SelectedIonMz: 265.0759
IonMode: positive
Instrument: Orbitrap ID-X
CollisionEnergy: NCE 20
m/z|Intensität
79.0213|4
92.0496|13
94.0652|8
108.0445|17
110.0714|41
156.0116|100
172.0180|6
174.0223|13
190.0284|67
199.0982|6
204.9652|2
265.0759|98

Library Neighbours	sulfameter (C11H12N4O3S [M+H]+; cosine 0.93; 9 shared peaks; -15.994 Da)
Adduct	[M+H]+
Formula	C11H12N4O2S
Fragments	172.0180 C5H6N3O2S+, 156.0116 C6H6NO2S+, 110.0714 C5H8N3+, 94.0652 C6H8N+, 92.0496 C6H6N+
Rdbe	8
Class	Benzenoids > Benzene and substituted derivatives > Benzenesulfonamides
Smiles	Cc1ccnc(NS(=O)(=O)c2ccc(N)cc2)n1
Name	sulfamerazine
